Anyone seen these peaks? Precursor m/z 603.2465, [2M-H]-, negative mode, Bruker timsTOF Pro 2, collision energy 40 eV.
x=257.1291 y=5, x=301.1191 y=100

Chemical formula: C16H18N2O4. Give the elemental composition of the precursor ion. C32H35N4O8-. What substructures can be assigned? carboxylic acid, amide, lactam, benzene ring. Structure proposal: O=C(O)C1CC(NC(=O)c2ccc(N3CCCC3=O)cc2)C1.
